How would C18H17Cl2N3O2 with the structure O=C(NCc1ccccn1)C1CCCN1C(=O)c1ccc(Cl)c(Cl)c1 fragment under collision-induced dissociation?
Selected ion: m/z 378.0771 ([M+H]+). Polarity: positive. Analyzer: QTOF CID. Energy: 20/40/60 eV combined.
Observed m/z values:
144.9613  0.16 [C6H3Cl2+]; 172.9570  1.00 [C7H3Cl2O+]; 242.0143  0.38 [C11H10Cl2NO+]; 270.0088  0.17 [C12H10Cl2NO2+]; 360.0672  0.09 [C18H16Cl2N3O+]; 378.0783  0.21 [C18H18Cl2N3O2+]
